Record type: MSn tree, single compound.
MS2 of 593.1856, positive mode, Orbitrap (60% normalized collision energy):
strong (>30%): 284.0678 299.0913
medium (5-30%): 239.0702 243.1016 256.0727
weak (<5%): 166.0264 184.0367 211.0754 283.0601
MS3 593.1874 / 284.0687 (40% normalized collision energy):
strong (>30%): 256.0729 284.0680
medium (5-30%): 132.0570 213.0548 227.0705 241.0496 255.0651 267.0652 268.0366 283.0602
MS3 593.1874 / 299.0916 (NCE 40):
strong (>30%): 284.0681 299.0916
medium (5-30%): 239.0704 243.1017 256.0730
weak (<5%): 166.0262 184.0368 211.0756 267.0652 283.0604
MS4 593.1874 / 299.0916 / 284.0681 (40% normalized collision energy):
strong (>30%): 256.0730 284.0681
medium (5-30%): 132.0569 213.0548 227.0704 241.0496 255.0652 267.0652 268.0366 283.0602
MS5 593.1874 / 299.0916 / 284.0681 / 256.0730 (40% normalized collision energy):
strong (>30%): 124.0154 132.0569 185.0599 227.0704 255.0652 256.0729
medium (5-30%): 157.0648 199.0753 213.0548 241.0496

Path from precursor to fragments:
C28H33O14+, minus C12H21O9 gives C16H12O5+
C28H33O14+, minus C11H18O9 gives C17H15O5+, minus CH3 gives C16H12O5+, minus CO gives C15H12O4+
Adduct: [M+H]+
Formula: C28H32O14
Class: Isoflavonoid O-glycosides
Np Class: Shikimates and Phenylpropanoids > Isoflavonoids
Smiles: C1(O)C(Oc2cc3occ(-c4ccc(OC)cc4)c(=O)c3cc2OC)OC(COC2OCC(O)(CO)C2O)C(O)C1O
